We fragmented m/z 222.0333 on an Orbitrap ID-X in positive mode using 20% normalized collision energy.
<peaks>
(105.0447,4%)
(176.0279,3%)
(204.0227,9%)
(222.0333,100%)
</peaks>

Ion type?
[M+H]+
Formula:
C9H7N3O2S
Annotate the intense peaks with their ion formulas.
204.0227 C9H6N3OS+
DBE:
8
Functional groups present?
carboxylic acid; pyridine; thiazole
Resolved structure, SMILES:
O=C(O)c1csc(Nc2ccccn2)n1
